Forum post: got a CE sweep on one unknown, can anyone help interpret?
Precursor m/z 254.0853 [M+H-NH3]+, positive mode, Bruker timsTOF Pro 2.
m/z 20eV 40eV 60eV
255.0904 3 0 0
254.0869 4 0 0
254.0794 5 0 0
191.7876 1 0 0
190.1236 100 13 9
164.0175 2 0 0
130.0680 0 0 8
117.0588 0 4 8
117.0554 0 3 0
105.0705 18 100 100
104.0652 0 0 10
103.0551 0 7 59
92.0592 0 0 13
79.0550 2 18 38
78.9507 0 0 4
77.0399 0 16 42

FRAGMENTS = 105.0705 C8H9+, 103.0551 C8H7+, 79.0550 C6H7+, 77.0399 C6H5+
FORMULA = C12H18N2O3S
SMILES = NCc1ccccc1CS(=O)(=O)N1CCOCC1
